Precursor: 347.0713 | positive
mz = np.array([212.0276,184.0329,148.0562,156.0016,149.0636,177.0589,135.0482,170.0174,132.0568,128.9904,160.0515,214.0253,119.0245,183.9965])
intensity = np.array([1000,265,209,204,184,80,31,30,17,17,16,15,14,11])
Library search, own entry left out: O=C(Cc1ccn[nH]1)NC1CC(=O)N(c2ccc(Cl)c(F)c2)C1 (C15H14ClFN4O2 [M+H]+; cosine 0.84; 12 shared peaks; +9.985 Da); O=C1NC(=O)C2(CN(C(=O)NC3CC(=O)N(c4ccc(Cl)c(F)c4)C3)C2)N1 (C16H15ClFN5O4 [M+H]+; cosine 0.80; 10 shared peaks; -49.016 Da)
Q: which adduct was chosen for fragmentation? [M+H]+
Exact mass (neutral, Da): 346.0633
Candidate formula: C16H12ClFN4O2
2D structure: c1c(N2CC(NC(=O)c3cc(C#N)c[nH]3)CC2=O)ccc(Cl)c1F
Instrument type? Bruker timsTOF Pro 2
Energy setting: 40 eV
CCS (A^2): 187.6
